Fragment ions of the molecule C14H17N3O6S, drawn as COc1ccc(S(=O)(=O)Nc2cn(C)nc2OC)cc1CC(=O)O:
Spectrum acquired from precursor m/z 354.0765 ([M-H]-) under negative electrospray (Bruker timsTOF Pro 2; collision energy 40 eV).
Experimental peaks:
(168.996, 999) (C7H5O3S-),(105.034, 276) (C7H5O-),(135.045, 227) (C8H7O2-),(183.011, 146) (C8H7O3S-),(121.029, 84) (C7H5O2-),(155.017, 44) (C7H7O2S-),(122.037, 33),(185.026, 28),(295.069, 25),(154.008, 24) (C5H4N3OS-),(169.992, 23),(185.030, 23)
CCS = 274.8
